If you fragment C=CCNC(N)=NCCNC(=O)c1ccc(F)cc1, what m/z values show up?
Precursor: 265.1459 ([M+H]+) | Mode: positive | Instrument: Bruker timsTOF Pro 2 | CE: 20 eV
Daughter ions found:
{"peak_mz": [166.067,265.147,248.120,183.094,208.089,100.088,123.025,162.072], "ab": [100,49,19,11,10,10,9,3], "assignment": ["C9H9FNO+","C13H18FN4O+","C13H15FN3O+","","C10H11FN3O+","C4H10N3+","C7H4FO+",""]}
CCS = 164.4
